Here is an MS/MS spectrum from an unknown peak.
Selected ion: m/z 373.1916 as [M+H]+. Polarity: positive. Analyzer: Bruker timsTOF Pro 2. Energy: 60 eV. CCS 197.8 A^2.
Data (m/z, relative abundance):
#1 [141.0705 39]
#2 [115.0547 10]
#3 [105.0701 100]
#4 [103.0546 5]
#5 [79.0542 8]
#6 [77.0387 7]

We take [M+H]+, so the intact neutral weighs 373.1916 - 1.0073 = 372.1843 Da.
Of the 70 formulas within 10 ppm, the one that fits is C24H24N2O2 (+1.5 ppm, RDBE 14).
Key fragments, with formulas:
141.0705 C11H9+, loss of C13H16N2O2
115.0547 C9H7+, loss of C15H18N2O2
105.0701 C8H9+, loss of C16H16N2O2
79.0542 C6H7+, loss of C18H18N2O2
77.0387 C6H5+, loss of C18H20N2O2; phenyl
Q: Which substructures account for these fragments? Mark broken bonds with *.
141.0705 *Cc1ccc2ccccc2c1
105.0701 *Cc1ccc(C)cc1
79.0542 *c1ccc(*)cc1
77.0387 *c1ccc(*)cc1
The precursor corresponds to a C24H24N2O2 species with structure Cc1ccc(CN2CCC(NC(=O)Cc3ccc4ccccc4c3)C2=O)cc1.
